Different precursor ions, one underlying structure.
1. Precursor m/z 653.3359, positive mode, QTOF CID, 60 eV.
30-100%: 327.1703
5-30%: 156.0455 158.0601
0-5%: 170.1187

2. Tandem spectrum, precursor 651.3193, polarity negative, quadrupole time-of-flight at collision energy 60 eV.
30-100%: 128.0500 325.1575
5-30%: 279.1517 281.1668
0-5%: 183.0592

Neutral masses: 326.1643 from 653.3359 as [2M+H]+; 326.1633 from 651.3193 as [2M-H]-.
FORMULA: C19H22N2O3
FRAGMENTS: from the [2M+H]+ precursor, 327.1703 C19H23N2O3+, 158.0601 C10H8NO+, 156.0455 C10H6NO+
SMILES: CC(C)(C(=O)O)C1CCCN(C(=O)c2cccc3cnccc23)C1
NAME: 2-[1-(isoquinoline-5-carbonyl)piperidin-3-yl]-2-methylpropanoic acid
